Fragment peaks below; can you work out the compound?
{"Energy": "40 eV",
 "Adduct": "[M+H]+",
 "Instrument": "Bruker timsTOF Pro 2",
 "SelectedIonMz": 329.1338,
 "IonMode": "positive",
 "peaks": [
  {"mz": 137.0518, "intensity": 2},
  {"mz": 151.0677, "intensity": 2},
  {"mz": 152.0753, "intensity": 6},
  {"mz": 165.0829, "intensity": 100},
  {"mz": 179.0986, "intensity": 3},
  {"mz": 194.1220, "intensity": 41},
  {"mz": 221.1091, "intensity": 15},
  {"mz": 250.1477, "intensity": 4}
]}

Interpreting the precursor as [M+H]+ gives M = 329.1338 - 1.0073, i.e. 328.1265 Da.
Taking C15H21FN2O3S from the 61 candidates at 10 ppm (+2.5 ppm error, RDBE 6).
Diagnostic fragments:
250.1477 C14H19FN2O+, loss of CH3O2S
221.1091 C12H14FN2O+, loss of C3H8O2S
165.0829 C9H10FN2+, loss of C6H12O3S
152.0753 C5H14NO2S+, loss of C10H8FNO
Observed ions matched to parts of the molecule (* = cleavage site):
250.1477 *C(C)C(=O)N1CCN(CCC)c2ccc(F)cc21
221.1091 *C(=O)N1CCN(CCC)c2ccc(F)cc21
165.0829 *CN1CCN(*)c2cc(F)ccc21
It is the C15H21FN2O3S compound drawn as O=S(C)(=O)C(C)C(=O)N1CCN(CCC)c2ccc(F)cc21.
WARNING: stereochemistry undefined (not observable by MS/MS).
